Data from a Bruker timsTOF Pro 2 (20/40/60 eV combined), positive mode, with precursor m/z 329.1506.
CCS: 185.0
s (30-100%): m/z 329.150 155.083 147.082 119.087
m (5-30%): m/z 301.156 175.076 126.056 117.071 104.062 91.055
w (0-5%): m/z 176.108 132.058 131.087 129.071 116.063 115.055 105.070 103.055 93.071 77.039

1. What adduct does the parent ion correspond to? [M+H]+
2. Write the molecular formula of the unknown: C18H20N2O4
3. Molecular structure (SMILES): C1C(c2cc(CO)on2)CN1C(=O)C1Cc2cc(C)c(C)cc2O1
